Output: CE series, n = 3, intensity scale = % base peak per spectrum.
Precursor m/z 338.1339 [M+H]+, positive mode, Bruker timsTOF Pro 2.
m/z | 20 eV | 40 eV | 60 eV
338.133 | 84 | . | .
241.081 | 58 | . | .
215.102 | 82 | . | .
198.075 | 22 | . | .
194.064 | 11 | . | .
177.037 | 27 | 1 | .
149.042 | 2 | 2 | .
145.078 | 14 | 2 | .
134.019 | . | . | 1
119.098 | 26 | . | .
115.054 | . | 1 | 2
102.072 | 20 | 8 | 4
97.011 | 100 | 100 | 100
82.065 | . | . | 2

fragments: 241.081 C11H14FN2OS+; 215.102 C10H16FN2S+; 198.075 C10H13FNS+; 194.064 C10H12NOS+; 145.078 C6H10FN2O+; 119.098 C5H12FN2+; 102.072 C5H9FN+; 97.011 C5H5S+
formula: C16H20FN3O2S
smiles: O=C(NCc1ccoc1)NCC1CC(F)CN1Cc1cccs1
